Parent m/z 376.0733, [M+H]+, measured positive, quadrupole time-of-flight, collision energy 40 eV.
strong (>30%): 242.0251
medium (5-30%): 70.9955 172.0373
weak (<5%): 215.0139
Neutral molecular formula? C18H12F3N3OS
Structure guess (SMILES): n1(Cc2csc(-c3ccc(C(F)(F)F)cc3)n2)ccc(C)c(C#N)c1=O
